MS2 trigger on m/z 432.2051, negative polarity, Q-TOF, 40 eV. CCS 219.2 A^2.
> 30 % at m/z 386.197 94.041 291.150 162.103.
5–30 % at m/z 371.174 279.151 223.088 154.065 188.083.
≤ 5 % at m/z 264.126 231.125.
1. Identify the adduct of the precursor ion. [M+HCOO]-
2. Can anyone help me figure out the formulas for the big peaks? 386.197 C23H24N5O-; 291.150 C19H19N2O-; 279.151 C18H19N2O-; 223.088 C14H11N2O-; 188.083 C10H10N3O-; 162.103 C9H12N3-; 154.065 C11H8N-; 94.041 C4H4N3-
3. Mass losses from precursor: CH2O2 (formic acid from the adduct) to 386.197
4. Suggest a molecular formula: C23H25N5O
5. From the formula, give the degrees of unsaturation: 14
6. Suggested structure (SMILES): CC(NC(=O)C1CCN(c2cnccn2)CC1)c1ccc(-c2ccncc2)cc1
7. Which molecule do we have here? 1-(pyrazin-2-yl)-N-{1-[4-(pyridin-4-yl)phenyl]ethyl}piperidine-4-carboxamide
